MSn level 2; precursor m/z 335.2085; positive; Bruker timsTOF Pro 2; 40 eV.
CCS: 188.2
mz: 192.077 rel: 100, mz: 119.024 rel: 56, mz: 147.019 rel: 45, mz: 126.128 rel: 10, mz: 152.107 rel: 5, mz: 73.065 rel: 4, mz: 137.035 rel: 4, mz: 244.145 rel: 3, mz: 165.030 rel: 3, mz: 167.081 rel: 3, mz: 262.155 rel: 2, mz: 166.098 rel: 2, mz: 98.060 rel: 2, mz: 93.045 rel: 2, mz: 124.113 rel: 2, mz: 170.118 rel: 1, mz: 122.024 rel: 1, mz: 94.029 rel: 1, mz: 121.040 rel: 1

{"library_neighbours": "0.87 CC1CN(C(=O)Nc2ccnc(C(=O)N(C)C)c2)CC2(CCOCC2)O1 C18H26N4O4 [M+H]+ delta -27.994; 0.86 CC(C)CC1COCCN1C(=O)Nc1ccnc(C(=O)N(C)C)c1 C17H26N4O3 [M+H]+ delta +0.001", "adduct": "[M+H]+", "neutral_mass": "334.2005", "candidate_formulas": "C17H26N4O3 (+2.2 ppm), C15H31N2O4P (-2.8 ppm), C15H23FN8 (-5.2 ppm), C17H29ClF2N2 (+7.5 ppm); 20 CHNOPSFCl formulas within 10 ppm", "formula": "C17H26N4O3", "precursor_ion": "C17H27N4O3+", "smiles": "N1(C(=O)Nc2ccnc(C(=O)N(C)C)c2)CC(C)(C)OC(C)(C)C1"}
